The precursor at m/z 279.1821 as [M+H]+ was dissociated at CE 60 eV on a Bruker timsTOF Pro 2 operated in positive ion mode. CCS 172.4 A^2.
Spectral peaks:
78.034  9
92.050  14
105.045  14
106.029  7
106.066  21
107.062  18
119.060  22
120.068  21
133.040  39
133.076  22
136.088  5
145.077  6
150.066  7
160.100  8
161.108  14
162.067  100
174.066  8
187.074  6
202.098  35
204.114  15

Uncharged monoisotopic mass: 278.1743. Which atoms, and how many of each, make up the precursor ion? C14H23N4O2+. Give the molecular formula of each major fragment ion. 202.098 C11H12N3O+, 162.067 C8H8N3O+, 133.040 C7H5N2O+. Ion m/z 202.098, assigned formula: C11H12N3O+. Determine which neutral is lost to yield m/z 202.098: C3H11NO. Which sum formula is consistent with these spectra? C14H22N4O2. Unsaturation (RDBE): 6. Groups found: alcohol, aniline nitrogen, urea, pyridine, pyrrolidine. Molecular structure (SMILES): CC(O)CNC(=O)NCc1ccc(N2CCCC2)nc1.
